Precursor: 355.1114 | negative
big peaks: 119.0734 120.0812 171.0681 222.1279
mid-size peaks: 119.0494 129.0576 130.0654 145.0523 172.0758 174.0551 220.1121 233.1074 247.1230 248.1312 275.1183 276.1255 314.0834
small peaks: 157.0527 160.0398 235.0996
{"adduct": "[M-H]-", "formula": "C19H20N2O3S", "groups": "aniline nitrogen, sulfonamide, benzene ring", "smiles": "Cc1cc(C)cc(NS(=O)(=O)c2ccc(-c3c(C)noc3C)cc2)c1", "name": "4-(3,5-DIMETHYL-1,2-OXAZOL-4-YL)-N-(3,5-DIMETHYLPHENYL)BENZENE-1-SULFONAMIDE", "instrument": "Orbitrap ID-X", "collision_energy": "60% (normalized)"}
